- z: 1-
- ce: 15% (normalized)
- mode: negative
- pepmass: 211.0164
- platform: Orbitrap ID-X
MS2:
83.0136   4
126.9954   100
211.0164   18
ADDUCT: [M-H]-
NEUTRAL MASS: 212.0240
PRECURSOR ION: C10H8ClO3-
FRAGMENTS: 126.9954 C6H4ClO-; 83.0136 C4H3O2-
FORMULA: C10H9ClO3
RDBE: 6
GROUPS: carboxylic acid; benzene ring; aryl chloride
SMILES: O=C(O)C1(Oc2ccc(Cl)cc2)CC1
